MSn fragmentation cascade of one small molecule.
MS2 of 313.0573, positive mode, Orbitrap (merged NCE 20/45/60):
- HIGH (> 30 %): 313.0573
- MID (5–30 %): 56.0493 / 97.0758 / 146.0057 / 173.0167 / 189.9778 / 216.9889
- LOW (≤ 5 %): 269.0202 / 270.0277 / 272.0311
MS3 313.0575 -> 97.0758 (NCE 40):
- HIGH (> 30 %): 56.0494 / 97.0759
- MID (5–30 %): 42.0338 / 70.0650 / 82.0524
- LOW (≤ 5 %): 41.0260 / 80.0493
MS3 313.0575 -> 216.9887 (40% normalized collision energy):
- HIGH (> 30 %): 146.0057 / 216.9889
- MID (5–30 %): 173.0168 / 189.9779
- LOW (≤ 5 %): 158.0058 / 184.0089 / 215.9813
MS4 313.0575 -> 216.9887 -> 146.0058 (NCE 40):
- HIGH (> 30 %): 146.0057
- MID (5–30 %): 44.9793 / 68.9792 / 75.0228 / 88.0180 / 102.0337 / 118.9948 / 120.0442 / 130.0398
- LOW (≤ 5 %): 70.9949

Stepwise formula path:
C15H13N4S2+ -(C10H4N2S2)-> C5H9N2+
C15H13N4S2+ -(C5H8N2)-> C10H5N2S2+
Question: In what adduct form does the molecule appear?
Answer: [M+H]+
Question: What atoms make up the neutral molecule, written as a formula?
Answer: C15H12N4S2
Question: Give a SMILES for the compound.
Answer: Cc1cc(C)n(-c2ncnc3scc(-c4cccs4)c23)n1
